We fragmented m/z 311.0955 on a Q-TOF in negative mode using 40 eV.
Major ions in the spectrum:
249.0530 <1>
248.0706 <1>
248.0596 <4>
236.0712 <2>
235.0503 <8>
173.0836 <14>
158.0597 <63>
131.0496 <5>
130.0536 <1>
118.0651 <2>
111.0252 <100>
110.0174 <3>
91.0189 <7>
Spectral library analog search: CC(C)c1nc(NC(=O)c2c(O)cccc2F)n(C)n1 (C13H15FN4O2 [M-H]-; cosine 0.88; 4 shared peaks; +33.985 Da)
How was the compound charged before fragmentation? [M-H]-
Which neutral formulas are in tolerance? C13H22F2O2S2 (-0.5 ppm), C16H13FN4O2 (+1.7 ppm), C9H21N4O4PS (+2.1 ppm), C15H17FO6 (+6.0 ppm), C11H16N6O3S (+7.4 ppm); 50 CHNOPSFCl formulas within 10 ppm
Candidate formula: C16H13FN4O2
Q: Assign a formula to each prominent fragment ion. 173.0836 C9H9N4-; 111.0252 C6H4FO-; 91.0189 C6H3O-
Structure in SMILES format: Cn1cnc(-c2ccc(NC(=O)c3ccc(O)cc3F)cc2)n1
